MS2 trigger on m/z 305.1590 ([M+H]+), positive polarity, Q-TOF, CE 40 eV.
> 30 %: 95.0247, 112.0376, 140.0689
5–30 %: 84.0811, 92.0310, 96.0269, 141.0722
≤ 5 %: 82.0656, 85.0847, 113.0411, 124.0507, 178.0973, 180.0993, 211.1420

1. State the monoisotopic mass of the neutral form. 304.1511
2. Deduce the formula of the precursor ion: C13H20F3N4O+
3. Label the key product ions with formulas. 140.0689 C5H9F3N+, 112.0376 C3H5F3N+, 95.0247 C4H3N2O+, 92.0310 C3H4F2N+, 84.0811 C5H10N+
4. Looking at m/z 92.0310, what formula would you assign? C3H4F2N+
5. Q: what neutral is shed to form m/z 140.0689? C8H11N3O
6. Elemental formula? C13H19F3N4O
7. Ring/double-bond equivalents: 5
8. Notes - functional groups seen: amide, tertiary amine, pyrrolidine, pyrazole, trifluoromethyl
9. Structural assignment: CCN(CC1CCN(C(=O)c2cc[nH]n2)C1)CC(F)(F)F
10. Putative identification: ethyl({[1-(1H-pyrazole-3-carbonyl)pyrrolidin-3-yl]methyl})(2,2,2-trifluoroethyl)amine
